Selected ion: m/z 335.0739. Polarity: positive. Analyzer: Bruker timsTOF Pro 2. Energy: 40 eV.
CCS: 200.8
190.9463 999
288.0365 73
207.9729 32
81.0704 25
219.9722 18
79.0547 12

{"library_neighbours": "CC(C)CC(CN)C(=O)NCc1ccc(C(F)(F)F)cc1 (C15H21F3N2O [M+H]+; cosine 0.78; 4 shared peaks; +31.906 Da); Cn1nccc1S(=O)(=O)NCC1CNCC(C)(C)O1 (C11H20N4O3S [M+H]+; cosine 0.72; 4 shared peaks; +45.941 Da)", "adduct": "[M+H]+", "candidate_formulas": "C9H19O11P (+0.4 ppm), C10H12F2N6O3S (+2.0 ppm), C14H17Cl2FN2O2 (+4.5 ppm), C16H13F2N2O2P (-4.9 ppm), C19H17Cl2F (-7.5 ppm); 101 CHNOPSFCl formulas within 10 ppm", "formula": "C14H17Cl2FN2O2", "fragments": "288.0365 C13H13Cl2FNO+; 207.9729 C7H5Cl2FNO+; 190.9463 C7H2Cl2FO+", "smiles": "C1CN(C(=O)c2cc(F)c(Cl)cc2Cl)CCC1(O)CCN"}
